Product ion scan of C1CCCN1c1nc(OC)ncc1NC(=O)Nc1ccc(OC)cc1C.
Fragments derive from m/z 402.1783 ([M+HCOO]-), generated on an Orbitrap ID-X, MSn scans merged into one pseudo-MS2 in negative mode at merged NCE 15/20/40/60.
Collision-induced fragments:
- S [above 30% of base peak]: 121.0527 / 178.0852 / 193.1082
- M [5-30%]: 108.0200 / 135.0308 [C5H3N4O-] / 136.0758 [C8H10NO-] / 149.0463 [C6H5N4O-] / 150.0541 [C6H6N4O-] / 356.1706 [C18H22N5O3-]
- W [below 5%]: 41.9982 [CNO-] / 44.9976 / 69.0455 / 81.0329 / 97.0768 / 109.0277
